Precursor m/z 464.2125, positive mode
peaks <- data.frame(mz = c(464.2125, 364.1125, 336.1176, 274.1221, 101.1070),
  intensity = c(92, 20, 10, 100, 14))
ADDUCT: [M+H]+
CANDIDATE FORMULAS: C22H30FN5O3S (-0.2 ppm), C33H25N3 (+0.8 ppm), C17H34ClN9S2 (-3.2 ppm), C20H35FN3O4PS (-3.8 ppm); 86 CHNOPSFCl formulas within 5 ppm
FORMULA: C22H30FN5O3S
FRAGMENTS: 364.1125 C17H19FN3O3S+; 336.1176 C16H19FN3O2S+; 274.1221 C11H20N3O3S+; 101.1070 C5H13N2+
GROUPS: amide, tertiary amine, sulfonamide, benzene ring, piperidine, piperazine, pyrazole
NAME: 1-(1-{[1-(4-FLUOROPHENYL)-3,5-DIMETHYL-1H-PYRAZOL-4-YL]SULFONYL}PIPERIDINE-4-CARBONYL)-4-METHYLPIPERAZINE
SMILES: Cc1nn(-c2ccc(F)cc2)c(C)c1S(=O)(=O)N1CCC(C(=O)N2CCN(C)CC2)CC1
INSTRUMENT: Orbitrap ID-X
COLLISION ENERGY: NCE 20
